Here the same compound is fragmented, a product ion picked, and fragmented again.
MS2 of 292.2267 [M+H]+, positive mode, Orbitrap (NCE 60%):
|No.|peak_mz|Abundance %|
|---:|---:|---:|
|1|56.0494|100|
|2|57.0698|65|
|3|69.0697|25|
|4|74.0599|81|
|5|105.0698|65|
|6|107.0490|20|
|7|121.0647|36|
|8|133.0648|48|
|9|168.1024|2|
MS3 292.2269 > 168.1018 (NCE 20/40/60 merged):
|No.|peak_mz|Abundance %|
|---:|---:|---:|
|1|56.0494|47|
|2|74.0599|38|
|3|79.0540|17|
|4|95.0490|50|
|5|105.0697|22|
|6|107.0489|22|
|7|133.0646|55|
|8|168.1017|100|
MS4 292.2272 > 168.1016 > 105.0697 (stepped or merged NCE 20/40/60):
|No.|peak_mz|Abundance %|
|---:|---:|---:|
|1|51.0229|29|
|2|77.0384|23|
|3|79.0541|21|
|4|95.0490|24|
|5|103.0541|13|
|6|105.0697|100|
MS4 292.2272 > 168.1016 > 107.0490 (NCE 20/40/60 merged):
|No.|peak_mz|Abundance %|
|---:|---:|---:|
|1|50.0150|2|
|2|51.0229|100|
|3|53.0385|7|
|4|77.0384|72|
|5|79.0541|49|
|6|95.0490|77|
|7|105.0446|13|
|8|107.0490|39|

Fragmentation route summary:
C18H30NO2+ -(C9H16)-> C9H14NO2+ -(CH5NO2)-> C8H9+
C18H30NO2+ -(C9H16)-> C9H14NO2+ -(C2H7NO)-> C7H7O+
What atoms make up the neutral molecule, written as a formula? C18H29NO2
What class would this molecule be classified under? Phenol ethers
Elucidated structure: c1(OCC(O)CNC(C)(C)C)ccccc1C1CCCC1
Compound: penbutolol
